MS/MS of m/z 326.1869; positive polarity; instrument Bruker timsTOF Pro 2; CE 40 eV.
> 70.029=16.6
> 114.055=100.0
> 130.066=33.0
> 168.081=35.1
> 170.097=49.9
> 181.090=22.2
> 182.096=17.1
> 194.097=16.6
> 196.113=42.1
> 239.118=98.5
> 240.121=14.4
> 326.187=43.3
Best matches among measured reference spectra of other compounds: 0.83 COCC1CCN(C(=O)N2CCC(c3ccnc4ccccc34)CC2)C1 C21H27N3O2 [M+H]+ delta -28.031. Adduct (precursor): [M+H]+. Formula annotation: C19H23N3O2. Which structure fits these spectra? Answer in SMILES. O=C(N1CCOCC1)N1CCC(c2ccnc3ccccc23)CC1. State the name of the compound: 4-[1-(morpholine-4-carbonyl)piperidin-4-yl]quinoline.
